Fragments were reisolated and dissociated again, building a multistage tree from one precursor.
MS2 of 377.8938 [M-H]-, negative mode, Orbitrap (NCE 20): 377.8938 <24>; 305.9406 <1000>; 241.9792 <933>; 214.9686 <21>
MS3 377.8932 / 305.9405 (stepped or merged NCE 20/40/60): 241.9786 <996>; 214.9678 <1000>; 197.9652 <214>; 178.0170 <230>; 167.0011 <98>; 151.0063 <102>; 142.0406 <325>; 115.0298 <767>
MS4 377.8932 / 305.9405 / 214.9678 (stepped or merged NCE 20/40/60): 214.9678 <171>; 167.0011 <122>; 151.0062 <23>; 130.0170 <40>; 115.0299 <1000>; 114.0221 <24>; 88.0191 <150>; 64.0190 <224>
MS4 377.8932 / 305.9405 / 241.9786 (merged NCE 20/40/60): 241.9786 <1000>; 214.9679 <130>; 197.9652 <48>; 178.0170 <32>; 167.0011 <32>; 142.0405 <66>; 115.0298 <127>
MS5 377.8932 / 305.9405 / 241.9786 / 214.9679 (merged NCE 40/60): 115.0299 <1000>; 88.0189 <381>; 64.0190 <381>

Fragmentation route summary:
C8H7Cl3N3O4S2-, minus Cl2H2 gives C8H5ClN3O4S2-, minus CHNO2S gives C7H4ClN2O2S-
C8H7Cl3N3O4S2-, minus Cl2H2 gives C8H5ClN3O4S2-, minus O2S gives C8H5ClN3O2S-, minus CHN gives C7H4ClN2O2S-
{"formula": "C8H8Cl3N3O4S2", "smiles": "NS(=O)(=O)c1cc2c(cc1Cl)NC(C(Cl)Cl)NS2(=O)=O"}
